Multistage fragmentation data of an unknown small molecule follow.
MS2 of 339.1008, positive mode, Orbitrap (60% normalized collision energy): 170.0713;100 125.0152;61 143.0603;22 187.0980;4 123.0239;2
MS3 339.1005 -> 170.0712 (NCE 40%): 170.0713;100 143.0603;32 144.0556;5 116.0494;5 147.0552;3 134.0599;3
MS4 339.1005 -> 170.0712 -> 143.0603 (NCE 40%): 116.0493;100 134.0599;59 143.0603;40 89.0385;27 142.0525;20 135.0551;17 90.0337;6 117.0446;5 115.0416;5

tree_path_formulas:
C18H16ClN4O+ -(C8H8ClNO)-> C10H8N3+ -(CHN)-> C9H7N2+
Adduct	[M+H]+
Formula	C18H15ClN4O
Smiles	n1ccnc(CNC(=O)Cc2ccc(Cl)cc2)c1-c1cccnc1
